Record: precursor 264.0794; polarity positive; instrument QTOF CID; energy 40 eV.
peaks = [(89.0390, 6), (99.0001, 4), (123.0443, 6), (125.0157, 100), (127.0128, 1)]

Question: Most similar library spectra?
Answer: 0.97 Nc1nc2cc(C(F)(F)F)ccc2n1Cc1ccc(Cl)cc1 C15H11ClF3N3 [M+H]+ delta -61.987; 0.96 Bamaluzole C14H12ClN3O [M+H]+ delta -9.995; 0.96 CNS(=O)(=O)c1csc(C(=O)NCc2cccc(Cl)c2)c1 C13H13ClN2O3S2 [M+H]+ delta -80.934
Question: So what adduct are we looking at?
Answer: [M+H]+
Question: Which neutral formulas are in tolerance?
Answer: C12H13N3O2S (-2.8 ppm), C14H14ClNO2 (+3.1 ppm), C9H14ClF4NO (+8.1 ppm); 31 CHNOPSFCl formulas within 10 ppm
Question: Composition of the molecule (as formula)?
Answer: C14H14ClNO2
Question: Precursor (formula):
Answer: C14H15ClNO2+
Question: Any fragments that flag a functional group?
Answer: 125.0157 = chlorobenzyl
Question: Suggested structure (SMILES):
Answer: Cc1cc(C)c(C(=O)NCc2ccc(Cl)cc2)o1
